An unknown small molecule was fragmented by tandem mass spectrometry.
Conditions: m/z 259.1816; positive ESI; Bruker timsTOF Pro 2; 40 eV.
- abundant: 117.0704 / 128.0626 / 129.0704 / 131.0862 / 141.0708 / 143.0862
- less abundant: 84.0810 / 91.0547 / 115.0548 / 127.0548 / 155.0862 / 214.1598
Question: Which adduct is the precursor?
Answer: [M+H]+
Question: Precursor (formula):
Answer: C16H23N2O+
Question: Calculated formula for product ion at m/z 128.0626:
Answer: C10H8+
Question: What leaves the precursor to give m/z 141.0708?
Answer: C5H14N2O
Question: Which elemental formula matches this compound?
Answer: C16H22N2O
Question: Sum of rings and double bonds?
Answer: 7
Question: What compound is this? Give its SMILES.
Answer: NC(=O)CN1CCCC1C1CCCc2ccccc21
Question: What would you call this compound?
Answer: 2-[2-(1,2,3,4-tetrahydronaphthalen-1-yl)pyrrolidin-1-yl]acetamide
